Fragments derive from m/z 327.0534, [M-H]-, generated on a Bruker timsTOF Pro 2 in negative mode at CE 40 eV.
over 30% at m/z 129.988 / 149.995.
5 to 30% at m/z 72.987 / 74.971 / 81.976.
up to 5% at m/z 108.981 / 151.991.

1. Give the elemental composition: C13H11F3N4OS
2. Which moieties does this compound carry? urea; benzene ring; aryl fluoride
3. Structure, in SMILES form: O=C(Nc1nnc(C(F)F)s1)NC1CC1c1ccc(F)cc1
4. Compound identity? 1-[5-(difluoromethyl)-1,3,4-thiadiazol-2-yl]-3-[(1R,2S)-2-(4-fluorophenyl)cyclopropyl]urea
